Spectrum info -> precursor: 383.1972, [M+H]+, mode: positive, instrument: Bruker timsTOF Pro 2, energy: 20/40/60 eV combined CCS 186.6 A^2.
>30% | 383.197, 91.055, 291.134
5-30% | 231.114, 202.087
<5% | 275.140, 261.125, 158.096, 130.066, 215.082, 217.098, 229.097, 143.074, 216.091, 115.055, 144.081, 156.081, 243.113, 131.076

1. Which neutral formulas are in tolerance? C22H26N2O4 (+1.7 ppm), C10H26F4N8OS (+3.4 ppm), C12H28Cl2N10 (+6.2 ppm), C11H26N8O7 (-6.6 ppm), C18H22N8O2 (+8.8 ppm); 73 CHNOPSFCl formulas within 10 ppm
2. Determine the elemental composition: C22H26N2O4
3. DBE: 11
4. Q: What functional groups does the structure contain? alcohol, tertiary amine, carbamate, benzene ring
5. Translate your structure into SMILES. O=C1OCCN1c1cccc2c1CCN(CC(O)COCc1ccccc1)C2
